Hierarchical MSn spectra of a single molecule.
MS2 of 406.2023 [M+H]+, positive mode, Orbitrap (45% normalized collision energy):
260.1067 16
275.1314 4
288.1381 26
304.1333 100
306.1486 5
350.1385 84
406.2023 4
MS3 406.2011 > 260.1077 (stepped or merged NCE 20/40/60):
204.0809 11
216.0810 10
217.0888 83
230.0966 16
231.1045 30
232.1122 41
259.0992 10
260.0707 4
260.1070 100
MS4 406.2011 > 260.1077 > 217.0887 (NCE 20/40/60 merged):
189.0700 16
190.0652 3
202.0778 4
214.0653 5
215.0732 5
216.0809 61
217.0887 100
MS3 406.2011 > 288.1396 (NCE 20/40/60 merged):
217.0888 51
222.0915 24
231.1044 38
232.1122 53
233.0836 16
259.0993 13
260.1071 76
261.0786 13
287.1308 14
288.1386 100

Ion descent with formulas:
C25H28NO4+ -(C7H14O3)-> C18H14NO+ -(C2H3O)-> C16H11N+
C25H28NO4+ -(C5H10O3)-> C20H18NO+
FORMULA	C25H27NO4
SMILES	Cc1nc2ccccc2c(-c2ccc3c(c2)CCCO3)c1C(OC(C)(C)C)C(=O)O
